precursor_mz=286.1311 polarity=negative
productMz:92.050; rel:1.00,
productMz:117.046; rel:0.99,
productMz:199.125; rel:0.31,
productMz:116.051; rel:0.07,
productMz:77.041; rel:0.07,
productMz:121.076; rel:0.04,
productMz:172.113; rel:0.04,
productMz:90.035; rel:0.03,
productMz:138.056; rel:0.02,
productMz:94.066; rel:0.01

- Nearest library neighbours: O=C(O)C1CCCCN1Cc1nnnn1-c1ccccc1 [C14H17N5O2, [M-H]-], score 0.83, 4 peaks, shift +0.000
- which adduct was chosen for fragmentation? [M-H]-
- Empirical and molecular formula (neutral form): C14H17N5O2
- Label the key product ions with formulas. 92.050 C6H6N-; 77.041 C6H5-
- Loss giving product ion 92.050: C8H10N4O2
- Structure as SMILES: O=C(O)C1(NCc2nnnn2-c2ccccc2)CCCC1
- Which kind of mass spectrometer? Bruker timsTOF Pro 2
- Which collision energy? 40 eV
- CCS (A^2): 176.0
